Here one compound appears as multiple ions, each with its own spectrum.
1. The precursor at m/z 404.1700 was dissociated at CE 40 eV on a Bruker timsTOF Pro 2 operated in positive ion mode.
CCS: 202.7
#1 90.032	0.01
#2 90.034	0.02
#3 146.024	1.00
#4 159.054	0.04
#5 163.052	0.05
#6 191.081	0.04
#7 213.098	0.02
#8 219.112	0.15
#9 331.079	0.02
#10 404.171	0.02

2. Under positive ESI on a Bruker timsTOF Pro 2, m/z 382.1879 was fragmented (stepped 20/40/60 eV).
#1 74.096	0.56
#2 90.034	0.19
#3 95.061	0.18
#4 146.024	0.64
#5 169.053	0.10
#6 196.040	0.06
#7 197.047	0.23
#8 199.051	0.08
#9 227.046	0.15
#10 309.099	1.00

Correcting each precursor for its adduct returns 381.1808 from 404.1700 as [M+Na]+, 381.1806 from 382.1879 as [M+H]+.
1. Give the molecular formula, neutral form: C20H23N5O3
2. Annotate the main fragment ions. from the [M+Na]+ precursor, 219.112 C12H15N2O2+, 191.081 C10H11N2O2+, 146.024 C8H4NO2+
3. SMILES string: CCN(CC)C(=O)c1ccccc1NC(=O)c1cc(Cn2cc(C)cn2)on1
